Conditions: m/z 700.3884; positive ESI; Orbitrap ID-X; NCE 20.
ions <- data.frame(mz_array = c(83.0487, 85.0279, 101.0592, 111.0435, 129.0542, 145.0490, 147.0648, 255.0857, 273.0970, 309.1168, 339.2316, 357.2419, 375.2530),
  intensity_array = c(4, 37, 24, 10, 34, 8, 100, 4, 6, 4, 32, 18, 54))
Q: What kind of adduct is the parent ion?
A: [M+NH4]+
Q: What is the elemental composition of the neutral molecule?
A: C35H54O13
Q: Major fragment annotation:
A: 375.2530 C23H35O4+, 147.0648 C6H11O4+, 85.0279 C4H5O2+
Q: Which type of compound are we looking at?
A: Steroid lactones
Q: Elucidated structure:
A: CC1OC(OC2CCC3(C)C(CCC4C3CCC3(C)C(C5=CC(=O)OC5)CCC43O)C2)C(OC2OC(CO)C(O)C(O)C2O)C(O)C1O
Q: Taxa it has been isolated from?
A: Digitalis lanata
